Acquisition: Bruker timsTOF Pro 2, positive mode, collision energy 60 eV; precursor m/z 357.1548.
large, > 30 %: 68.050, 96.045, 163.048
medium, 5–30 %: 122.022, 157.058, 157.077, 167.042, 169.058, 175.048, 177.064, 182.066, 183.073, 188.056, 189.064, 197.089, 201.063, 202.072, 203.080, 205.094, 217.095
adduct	[M+H]+
formula	C16H19F3N4O2
smiles	C1CC(c2nc(C(F)(F)F)cn2C)CN(C(=O)c2oc(C)nc2C)C1
